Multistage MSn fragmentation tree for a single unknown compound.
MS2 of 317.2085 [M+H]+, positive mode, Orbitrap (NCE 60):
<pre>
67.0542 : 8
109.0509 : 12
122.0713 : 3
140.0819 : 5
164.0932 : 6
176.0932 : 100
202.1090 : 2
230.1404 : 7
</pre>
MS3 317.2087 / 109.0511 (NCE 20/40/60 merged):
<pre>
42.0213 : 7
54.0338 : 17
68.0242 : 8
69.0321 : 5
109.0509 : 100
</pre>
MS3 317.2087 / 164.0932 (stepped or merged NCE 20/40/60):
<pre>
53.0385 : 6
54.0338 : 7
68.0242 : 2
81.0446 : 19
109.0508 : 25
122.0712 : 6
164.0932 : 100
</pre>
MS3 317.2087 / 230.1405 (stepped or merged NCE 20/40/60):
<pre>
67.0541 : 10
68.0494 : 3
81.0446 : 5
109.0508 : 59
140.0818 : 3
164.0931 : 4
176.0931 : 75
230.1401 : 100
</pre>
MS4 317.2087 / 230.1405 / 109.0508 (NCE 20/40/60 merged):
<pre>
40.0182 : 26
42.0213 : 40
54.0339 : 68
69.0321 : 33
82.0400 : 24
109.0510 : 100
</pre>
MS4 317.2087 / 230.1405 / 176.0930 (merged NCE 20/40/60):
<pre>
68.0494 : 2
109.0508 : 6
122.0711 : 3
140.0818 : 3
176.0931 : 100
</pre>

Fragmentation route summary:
C16H25N6O+, minus C9H15NO gives C7H10N5+
C16H25N6O+, minus C4H9NO gives C12H16N5+, minus C4H6 gives C8H10N5+
Provide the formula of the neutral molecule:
C16H24N6O
Annotated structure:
C1CC(O)CN1C1CCN(c2c(C)c(C)nc3ncnn23)CC1
